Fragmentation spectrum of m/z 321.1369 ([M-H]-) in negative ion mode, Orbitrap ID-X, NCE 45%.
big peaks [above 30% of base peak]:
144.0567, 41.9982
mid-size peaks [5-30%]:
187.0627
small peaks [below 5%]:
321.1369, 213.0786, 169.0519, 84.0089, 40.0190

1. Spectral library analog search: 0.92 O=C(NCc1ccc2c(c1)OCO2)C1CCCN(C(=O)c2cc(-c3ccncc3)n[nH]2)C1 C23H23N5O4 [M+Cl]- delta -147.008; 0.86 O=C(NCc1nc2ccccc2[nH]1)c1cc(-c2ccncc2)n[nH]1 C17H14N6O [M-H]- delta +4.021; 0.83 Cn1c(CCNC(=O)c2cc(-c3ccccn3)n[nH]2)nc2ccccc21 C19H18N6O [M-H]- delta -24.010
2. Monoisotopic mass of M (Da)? 322.1430
3. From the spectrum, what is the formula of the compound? C18H18N4O2
4. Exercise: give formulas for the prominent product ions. 213.0786 C11H9N4O-, 187.0627 C9H7N4O-, 144.0567 C8H6N3-, 84.0089 C3H2NO2-, 41.9982 CNO-
5. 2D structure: O=C(NC(CO)Cc1ccccc1)c1cc(-c2ccccn2)n[nH]1
